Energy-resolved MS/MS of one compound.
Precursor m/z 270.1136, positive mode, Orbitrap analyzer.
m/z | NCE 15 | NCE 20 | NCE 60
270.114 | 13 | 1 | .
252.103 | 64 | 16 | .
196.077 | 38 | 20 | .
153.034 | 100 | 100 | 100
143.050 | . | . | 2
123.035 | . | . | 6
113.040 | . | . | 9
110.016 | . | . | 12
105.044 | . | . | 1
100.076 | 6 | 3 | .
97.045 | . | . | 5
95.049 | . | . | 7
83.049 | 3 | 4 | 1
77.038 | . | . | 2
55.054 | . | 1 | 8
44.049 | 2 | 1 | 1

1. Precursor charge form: [M+H]+
2. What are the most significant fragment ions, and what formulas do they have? 252.103 C13H15FNO3+; 196.077 C10H11FNO2+; 153.034 C8H6FO2+; 110.016 C6H3FO+
3. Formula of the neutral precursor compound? C13H16FNO4
4. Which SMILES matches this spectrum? c1c(OC)ccc(C(=O)NC(C)C(C)C(=O)O)c1F
